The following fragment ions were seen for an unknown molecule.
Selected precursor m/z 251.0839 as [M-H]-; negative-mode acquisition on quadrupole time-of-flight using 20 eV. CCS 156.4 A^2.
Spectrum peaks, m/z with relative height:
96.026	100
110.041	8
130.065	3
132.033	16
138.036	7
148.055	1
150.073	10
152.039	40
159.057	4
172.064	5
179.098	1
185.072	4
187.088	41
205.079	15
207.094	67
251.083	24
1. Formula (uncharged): C12H13FN2O3
2. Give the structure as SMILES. O=C(O)CN(CC1CC1)C(=O)c1cncc(F)c1
